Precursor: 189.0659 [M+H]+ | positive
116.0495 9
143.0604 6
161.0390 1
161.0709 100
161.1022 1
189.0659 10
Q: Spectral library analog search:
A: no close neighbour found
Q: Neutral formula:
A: C10H8N2O2
Q: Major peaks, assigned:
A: 161.0709 C9H9N2O+, 143.0604 C9H7N2+
Q: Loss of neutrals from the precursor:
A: CO (carbon monoxide) to 161.0709, CH2O2 (formic acid (or H2O + CO)) to 143.0604
Q: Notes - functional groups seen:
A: carboxylic acid; benzene ring; pyridine
Q: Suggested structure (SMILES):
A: Nc1cc(C(=O)O)nc2ccccc12
Q: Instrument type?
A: Orbitrap ID-X
Q: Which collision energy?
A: NCE 30
